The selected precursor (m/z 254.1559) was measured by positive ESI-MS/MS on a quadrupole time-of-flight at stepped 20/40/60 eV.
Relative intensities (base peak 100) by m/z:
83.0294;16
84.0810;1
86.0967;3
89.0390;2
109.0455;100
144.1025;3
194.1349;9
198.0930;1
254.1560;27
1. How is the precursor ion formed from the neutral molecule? [M+H]+
2. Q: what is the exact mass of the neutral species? 253.1478
3. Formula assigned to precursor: C14H21FNO2+
4. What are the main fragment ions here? 194.1349 C12H17FN+; 144.1025 C7H14NO2+; 109.0455 C7H6F+
5. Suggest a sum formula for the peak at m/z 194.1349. C12H17FN+
6. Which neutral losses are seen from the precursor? C2H4O2 (acetic acid) to 194.1349
7. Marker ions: 109.0455 = fluorobenzyl
8. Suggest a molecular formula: C14H20FNO2
9. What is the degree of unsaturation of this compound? 5
10. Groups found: carboxylic acid; tertiary amine; benzene ring; aryl fluoride
11. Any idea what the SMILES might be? CC(C)CN(CCC(=O)O)Cc1ccccc1F
12. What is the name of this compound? 3-{[(2-fluorophenyl)methyl](2-methylpropyl)amino}propanoic acid
